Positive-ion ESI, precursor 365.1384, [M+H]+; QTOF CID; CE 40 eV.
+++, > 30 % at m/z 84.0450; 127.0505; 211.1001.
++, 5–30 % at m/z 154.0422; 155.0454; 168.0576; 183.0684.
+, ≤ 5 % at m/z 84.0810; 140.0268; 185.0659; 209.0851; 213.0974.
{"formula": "C17H21ClN4O3", "groups": "amide, imide, aniline nitrogen, urea, benzene ring, aryl chloride", "smiles": "O=C1CCN(CC(=O)N2CCCN(c3ccccc3Cl)CC2)C(=O)N1"}
